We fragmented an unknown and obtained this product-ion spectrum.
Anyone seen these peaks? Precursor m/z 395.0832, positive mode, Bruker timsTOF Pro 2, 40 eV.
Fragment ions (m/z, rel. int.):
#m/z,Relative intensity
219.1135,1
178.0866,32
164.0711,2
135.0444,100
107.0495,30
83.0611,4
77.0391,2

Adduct [M+H]+ -> M = 395.0832 - 1.0073 = 394.0759 Da
212 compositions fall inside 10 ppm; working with C18H19ClN2O4S (+1.3 ppm; RDBE 10).
Sub-formulas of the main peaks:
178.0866 C10H12NO2+, loss of C8H8ClNO2S
135.0444 C8H7O2+, loss of C10H13ClN2O2S
107.0495 C7H7O+, loss of C11H13ClN2O3S
83.0611 C4H7N2+, loss of C14H13ClO4S
Pretty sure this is O=C(O)c1ccc(CN2CCN(S(=O)(=O)c3ccc(Cl)cc3)CC2)cc1 - formula checks out as C18H19ClN2O4S.
